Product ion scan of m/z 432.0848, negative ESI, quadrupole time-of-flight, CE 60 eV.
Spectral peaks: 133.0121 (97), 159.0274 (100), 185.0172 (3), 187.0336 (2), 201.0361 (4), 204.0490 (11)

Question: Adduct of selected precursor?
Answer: [M-H]-
Question: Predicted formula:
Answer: C23H19N3O2S2
Question: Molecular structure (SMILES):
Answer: CC(=O)NCc1ccc(-c2csc(NC(=O)c3sccc3-c3ccccc3)n2)cc1
